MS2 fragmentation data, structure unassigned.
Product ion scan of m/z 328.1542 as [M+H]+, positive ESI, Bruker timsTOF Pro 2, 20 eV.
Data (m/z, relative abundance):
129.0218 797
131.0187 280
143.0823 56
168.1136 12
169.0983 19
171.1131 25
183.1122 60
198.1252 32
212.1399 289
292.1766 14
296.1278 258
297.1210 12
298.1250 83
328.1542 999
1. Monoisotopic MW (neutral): 327.1462
2. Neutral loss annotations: CH4O (methanol) to 296.1278
3. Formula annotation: C14H22ClN5O2
4. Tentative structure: COCCN1C(=O)NC2CN(Cc3c(Cl)cnn3C)CCC21
